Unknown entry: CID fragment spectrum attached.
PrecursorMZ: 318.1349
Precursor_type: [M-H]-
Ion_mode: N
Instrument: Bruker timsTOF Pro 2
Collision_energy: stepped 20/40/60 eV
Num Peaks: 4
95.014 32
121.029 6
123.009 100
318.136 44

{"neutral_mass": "319.1420", "precursor_ion": "C17H20NO5-", "fragments": "123.009 C6H3O3-, 121.029 C7H5O2-, 95.014 C5H3O2-", "formula": "C17H21NO5", "rdbe": "8", "groups": "amide; phenol; benzene ring", "smiles": "O=C(C1COc2ccc(O)cc2O1)N1CC(C2CCOCC2)C1"}
